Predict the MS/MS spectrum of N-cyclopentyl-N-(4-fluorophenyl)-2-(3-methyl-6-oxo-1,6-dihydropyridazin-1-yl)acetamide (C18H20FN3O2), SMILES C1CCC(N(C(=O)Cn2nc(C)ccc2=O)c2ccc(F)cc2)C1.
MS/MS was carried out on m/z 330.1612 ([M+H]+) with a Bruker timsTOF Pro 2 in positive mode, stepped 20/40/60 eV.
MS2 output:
95.0615 10
105.0456 5
123.0563 100
151.0514 73 C7H7N2O2+
Collision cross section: 175.7
